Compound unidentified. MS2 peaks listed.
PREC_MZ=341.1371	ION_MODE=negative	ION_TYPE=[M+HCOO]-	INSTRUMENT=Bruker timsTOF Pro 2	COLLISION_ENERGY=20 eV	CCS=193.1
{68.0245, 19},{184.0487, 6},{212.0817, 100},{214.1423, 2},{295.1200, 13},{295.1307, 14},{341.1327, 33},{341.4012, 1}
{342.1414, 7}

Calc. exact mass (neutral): 296.1386. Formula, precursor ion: C16H17N6O3-. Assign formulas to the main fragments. 295.1307 C15H15N6O-; 212.0817 C12H10N3O-; 68.0245 C2H2N3-. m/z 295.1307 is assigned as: C15H15N6O-. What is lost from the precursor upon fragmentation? CH2O2 (formic acid from the adduct) to 295.1307. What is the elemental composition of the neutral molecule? C15H16N6O. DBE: 11. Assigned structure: OC1(Cn2ccnn2)CCN(c2cnc3ccccc3n2)C1.
